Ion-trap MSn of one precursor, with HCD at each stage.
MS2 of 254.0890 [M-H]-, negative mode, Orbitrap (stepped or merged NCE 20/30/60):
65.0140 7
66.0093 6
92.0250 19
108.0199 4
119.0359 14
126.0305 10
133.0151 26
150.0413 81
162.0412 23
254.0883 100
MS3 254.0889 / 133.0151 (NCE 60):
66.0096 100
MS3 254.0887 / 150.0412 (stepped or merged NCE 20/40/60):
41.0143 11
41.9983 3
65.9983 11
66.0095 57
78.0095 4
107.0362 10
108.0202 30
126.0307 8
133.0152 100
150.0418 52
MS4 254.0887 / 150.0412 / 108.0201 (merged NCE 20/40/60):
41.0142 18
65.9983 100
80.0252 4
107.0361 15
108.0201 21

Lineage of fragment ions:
C9H12N5O4-, minus C4H11NO3 gives C5HN4O-
C9H12N5O4-, minus C4H8O3 gives C5H4N5O-, minus CH2N2 gives C4H2N3O-
Which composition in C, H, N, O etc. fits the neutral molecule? C9H13N5O4
What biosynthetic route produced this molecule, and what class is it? Alkaloids / Pseudoalkaloids / pteridine alkaloids
SMILES: Nc1nc(=O)c2ncn(COC(CO)CO)c2[nH]1
Common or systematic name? Ganciclovir
Which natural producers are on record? Homo sapiens, Acremonium persicinum
